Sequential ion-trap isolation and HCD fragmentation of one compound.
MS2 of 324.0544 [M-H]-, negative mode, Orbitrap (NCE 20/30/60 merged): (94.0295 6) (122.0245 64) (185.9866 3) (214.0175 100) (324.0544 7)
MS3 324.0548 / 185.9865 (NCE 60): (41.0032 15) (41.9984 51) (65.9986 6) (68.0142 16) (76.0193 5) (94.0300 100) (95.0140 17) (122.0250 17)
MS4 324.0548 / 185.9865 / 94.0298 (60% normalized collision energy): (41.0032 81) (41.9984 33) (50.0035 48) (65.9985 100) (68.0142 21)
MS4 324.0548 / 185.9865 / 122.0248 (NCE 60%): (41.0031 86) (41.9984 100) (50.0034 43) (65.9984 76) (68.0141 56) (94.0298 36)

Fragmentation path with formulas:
C14H14NO6S-, minus C8H10O2 gives C6H4NO4S-, minus CO3S gives C5H4NO-
Formula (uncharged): C14H15NO6S
Give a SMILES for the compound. O=C(O)C1C=CC(NS(=O)(=O)c2ccc3c(c2)OCCO3)C1
